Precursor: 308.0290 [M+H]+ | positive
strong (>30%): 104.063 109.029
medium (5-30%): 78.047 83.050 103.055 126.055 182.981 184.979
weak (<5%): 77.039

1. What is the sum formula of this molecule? C14H14BrNO2
2. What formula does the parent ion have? C14H15BrNO2+
3. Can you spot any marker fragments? 77.039 = phenyl
4. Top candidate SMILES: Cc1occc1C(=O)NC(C)c1ccccc1Br
5. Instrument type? Bruker timsTOF Pro 2
6. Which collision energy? 40 eV
7. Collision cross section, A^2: 157.8
